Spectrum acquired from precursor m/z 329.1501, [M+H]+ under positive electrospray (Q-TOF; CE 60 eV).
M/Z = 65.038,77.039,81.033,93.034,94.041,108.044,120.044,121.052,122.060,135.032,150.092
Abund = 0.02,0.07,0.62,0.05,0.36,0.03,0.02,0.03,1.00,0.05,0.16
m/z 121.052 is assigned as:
C7H7NO+
Molecular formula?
C18H20N2O4
Degree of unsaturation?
10
Structural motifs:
amide, lactam, benzene ring, furan
Please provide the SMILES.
CCOc1ccc(N2CC(C(=O)NCc3ccco3)CC2=O)cc1
Name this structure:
1-(4-ethoxyphenyl)-N-[(furan-2-yl)methyl]-5-oxopyrrolidine-3-carboxamide
